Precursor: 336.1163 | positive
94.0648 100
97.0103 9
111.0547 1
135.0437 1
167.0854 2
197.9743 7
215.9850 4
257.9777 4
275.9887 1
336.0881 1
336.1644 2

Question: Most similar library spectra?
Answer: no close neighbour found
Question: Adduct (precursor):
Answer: [M+H]+
Question: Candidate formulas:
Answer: C11H13N9O4 (-0.1 ppm), C19H17N3OS (-0.6 ppm), C11H21N5O3S2 (+1.3 ppm), C10H17F4N3O5 (-4.2 ppm), C14H12F3N7 (-4.8 ppm); 33 CHNOPSFCl formulas within 5 ppm
Question: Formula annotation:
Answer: C19H17N3OS
Question: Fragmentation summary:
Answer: 97.0103 C5H5S+; 94.0648 C6H8N+
Question: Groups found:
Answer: amide; nitrile; benzene ring; thiophene
Question: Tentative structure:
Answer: Cn1cccc1CN(Cc1cccs1)C(=O)c1cccc(C#N)c1
Question: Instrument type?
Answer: Orbitrap ID-X
Question: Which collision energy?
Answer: NCE 20
